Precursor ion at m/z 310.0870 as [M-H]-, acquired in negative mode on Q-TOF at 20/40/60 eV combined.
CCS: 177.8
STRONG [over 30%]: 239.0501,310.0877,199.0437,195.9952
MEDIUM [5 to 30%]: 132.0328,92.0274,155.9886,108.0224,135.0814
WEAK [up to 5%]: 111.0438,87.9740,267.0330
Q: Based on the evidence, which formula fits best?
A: C13H17N3O4S
Q: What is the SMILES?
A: CCc1nnc(NS(=O)(=O)c2ccc(OC(C)C)cc2)o1
Q: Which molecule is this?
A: N-(5-ethyl-1,3,4-oxadiazol-2-yl)-4-(propan-2-yloxy)benzene-1-sulfonamide
